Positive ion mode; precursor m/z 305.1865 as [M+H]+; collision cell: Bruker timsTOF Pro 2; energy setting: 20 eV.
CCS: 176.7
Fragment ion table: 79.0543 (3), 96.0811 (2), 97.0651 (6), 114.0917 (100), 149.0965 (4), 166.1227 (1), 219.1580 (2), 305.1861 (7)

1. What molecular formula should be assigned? C17H24N2O3
2. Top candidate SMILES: CCCOc1cccc(CNC(=O)NC2CC3CCC2O3)c1
